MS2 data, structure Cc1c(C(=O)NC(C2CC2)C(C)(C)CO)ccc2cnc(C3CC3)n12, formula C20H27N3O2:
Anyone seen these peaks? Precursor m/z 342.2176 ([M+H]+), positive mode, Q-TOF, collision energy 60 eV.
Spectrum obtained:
dominant (above 30% of base peak): 106.066,155.062,156.069,157.077,171.092,199.087
intermediate (5-30%): 104.051,144.082,149.072,169.077,170.084,216.114
CCS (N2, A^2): 189.2
